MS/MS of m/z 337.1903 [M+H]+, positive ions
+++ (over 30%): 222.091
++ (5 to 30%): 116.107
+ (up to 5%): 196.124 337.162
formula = C21H24N2O2
smiles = CC12CCC(C(=O)Nc3ccccc3-n3cccc3)(CC1=O)C2(C)C
name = 4,7,7-trimethyl-3-oxo-N-[2-(1H-pyrrol-1-yl)phenyl]bicyclo[2.2.1]heptane-1-carboxamide
instrument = Orbitrap ID-X
collision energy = 30% (normalized)
